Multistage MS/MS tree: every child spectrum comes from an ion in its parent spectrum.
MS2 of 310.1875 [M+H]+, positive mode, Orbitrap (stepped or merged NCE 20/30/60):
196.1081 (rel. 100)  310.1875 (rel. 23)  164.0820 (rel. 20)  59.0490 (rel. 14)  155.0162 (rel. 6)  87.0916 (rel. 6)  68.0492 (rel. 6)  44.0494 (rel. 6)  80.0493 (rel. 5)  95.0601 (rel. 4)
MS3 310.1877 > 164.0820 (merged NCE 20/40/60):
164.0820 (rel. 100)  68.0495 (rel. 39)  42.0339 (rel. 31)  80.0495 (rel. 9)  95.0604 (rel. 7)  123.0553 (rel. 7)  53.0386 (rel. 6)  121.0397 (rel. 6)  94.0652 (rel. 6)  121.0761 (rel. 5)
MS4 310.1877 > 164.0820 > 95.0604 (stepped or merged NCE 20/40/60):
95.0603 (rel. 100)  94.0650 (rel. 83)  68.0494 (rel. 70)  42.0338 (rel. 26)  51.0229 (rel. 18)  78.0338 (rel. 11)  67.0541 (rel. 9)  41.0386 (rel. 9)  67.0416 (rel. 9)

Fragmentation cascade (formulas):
C14H24N5O3+ -(C6H14N2O2)-> C8H10N3O+ -(C3H3NO)-> C5H7N2+
1. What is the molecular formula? C14H23N5O3
2. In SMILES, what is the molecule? C1CN(C(=O)Nc2c(C)nn(CCOC)c2C)C(C)C(=O)N1
